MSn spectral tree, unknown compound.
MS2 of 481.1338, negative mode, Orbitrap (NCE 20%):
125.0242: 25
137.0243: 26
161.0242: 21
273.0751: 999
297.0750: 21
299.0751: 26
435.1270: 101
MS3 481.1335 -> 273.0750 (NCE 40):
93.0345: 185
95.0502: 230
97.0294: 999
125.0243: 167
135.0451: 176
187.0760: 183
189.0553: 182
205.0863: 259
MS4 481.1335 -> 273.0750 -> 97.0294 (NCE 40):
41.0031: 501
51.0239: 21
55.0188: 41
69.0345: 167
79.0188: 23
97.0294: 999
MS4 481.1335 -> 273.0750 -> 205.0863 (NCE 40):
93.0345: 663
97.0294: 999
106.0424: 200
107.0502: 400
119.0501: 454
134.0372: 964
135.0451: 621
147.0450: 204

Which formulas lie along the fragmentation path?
C22H25O12- -(C7H12O7)-> C15H13O5- -(C10H8O3)-> C5H5O2-
Which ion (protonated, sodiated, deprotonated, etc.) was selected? [M+HCOO]-
From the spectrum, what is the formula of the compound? C21H24O10
How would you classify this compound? Flavonoids / Flavonoid glycosides
Output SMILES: OCC1OC(Oc2cc(O)c3c(c2)OC(c2ccc(O)cc2)C(O)C3)C(O)C(O)C1O
